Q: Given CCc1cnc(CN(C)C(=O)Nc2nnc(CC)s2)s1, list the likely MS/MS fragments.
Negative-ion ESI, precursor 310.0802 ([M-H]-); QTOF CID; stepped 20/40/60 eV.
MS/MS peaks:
78.0340 4
88.0229 76
112.0228 25 C5H6NS-
162.0672 2
178.0468 8
189.0777 10
196.0548 8 C8H10N3OS-
207.0320 4
208.0440 14
221.0498 28
222.0581 99
223.0658 96
224.0608 3
310.0803 100 C12H16N5OS2-
CCS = 177.5
